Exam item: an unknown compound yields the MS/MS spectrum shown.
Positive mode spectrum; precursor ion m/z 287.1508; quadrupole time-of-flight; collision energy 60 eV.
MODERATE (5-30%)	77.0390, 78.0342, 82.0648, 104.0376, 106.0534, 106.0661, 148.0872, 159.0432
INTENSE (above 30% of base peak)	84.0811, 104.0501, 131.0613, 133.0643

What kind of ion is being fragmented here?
[M+H]+
Enter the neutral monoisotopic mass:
286.1430
Elemental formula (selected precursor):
C15H19N4O2+
Major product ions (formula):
106.0661 C7H8N+, 104.0501 C7H6N+, 84.0811 C5H10N+
Q: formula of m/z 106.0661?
C7H8N+
Determine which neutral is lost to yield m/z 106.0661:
C8H11N3O2
Fingerprint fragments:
84.0811 = tetrahydropyridinium (piperidine type)
Q: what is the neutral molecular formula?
C15H18N4O2
How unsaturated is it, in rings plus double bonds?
9
Functional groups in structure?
lactam; pyridine
Identify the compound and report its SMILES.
C1CNC(=O)C(C)(c2nc(-c3ncccc3CC)no2)C1
